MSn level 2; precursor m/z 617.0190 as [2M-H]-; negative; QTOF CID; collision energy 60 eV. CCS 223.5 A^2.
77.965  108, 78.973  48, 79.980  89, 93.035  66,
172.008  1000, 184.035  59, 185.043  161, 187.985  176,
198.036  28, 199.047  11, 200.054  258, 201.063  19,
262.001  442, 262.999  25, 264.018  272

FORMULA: C13H11NO4S2
NAME: 2-[(4-sulfamoylphenyl)sulfanyl]benzoic acid
SMILES: NS(=O)(=O)c1ccc(Sc2ccccc2C(=O)O)cc1
